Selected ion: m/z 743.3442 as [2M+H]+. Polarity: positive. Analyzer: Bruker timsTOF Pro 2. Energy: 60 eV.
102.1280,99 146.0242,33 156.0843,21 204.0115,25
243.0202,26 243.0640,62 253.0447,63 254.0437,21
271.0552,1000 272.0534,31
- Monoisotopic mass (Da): 371.1667
- State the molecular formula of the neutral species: C20H25N3O2S
- Best-matching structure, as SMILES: CCCN(C(=O)c1ccccc1NC(=O)c1scnc1C1CC1)C(C)C
- Name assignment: 4-cyclopropyl-N-{2-[(propan-2-yl)(propyl)carbamoyl]phenyl}-1,3-thiazole-5-carboxamide
